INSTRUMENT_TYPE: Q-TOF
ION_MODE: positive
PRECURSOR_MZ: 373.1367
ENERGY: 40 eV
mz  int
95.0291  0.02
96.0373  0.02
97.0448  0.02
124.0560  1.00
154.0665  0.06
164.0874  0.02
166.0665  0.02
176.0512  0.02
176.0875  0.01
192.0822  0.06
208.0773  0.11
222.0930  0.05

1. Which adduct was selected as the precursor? [M+H]+
2. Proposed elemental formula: C20H18F2N2O3
3. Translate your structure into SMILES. O=C1CCC(C(=O)N2CCOc3cccc(F)c32)CN1c1cccc(F)c1
